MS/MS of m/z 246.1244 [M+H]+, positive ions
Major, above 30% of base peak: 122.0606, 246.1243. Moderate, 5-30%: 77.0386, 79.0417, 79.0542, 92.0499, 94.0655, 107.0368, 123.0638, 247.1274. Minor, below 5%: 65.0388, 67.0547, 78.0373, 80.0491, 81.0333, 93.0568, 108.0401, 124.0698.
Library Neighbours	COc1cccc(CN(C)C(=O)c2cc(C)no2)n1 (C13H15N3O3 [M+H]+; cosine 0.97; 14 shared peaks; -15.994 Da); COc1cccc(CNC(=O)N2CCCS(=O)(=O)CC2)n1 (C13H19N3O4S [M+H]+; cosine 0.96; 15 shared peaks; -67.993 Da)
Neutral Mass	245.1164
Formula	C13H15N3O2
Smiles	COc1cccc(Cn2cnc(C)c(C)c2=O)n1
Instrument	Bruker timsTOF Pro 2
Collision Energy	20/40/60 eV combined
Ccs	155.3
